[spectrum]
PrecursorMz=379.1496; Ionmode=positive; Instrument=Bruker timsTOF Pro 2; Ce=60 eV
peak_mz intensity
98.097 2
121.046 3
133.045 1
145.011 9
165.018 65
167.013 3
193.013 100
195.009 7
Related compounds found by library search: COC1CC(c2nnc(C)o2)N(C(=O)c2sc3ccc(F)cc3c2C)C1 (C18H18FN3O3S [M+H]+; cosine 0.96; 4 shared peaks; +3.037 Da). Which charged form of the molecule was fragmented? [M+H]+. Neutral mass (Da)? 378.1413. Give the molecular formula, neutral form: C19H23FN2O3S. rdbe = 9. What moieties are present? carboxylic acid; amide; tertiary amine; benzene ring; thiophene; aryl fluoride. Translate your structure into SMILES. Cc1c(C(=O)N2CCCC(N(C)CC(=O)O)CC2)sc2cccc(F)c12.
